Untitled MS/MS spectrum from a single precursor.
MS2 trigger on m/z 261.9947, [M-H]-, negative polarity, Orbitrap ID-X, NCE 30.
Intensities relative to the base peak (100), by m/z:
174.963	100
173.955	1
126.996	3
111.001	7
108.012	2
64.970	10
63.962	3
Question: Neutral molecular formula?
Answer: C9H10ClNO4S
Question: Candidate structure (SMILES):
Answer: CN(C)S(=O)(=O)c1ccc(C(=O)O)cc1Cl
Question: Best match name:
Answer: 3-Chloro-4-(dimethylsulfamoyl)benzoic acid
